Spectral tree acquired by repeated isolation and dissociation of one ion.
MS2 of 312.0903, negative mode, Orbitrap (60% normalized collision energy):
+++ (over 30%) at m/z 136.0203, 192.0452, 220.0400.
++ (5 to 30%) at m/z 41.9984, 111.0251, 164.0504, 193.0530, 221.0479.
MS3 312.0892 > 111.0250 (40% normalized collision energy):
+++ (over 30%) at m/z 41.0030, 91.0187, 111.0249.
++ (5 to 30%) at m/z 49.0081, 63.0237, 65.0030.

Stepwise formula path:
C15H11FN5O2- -(C9H7N5O)-> C6H4FO-
{"adduct": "[M-H]-", "formula": "C15H12FN5O2", "smiles": "COc1ccc(C(=O)Nc2cccc(-c3nn[nH]n3)c2)c(F)c1"}
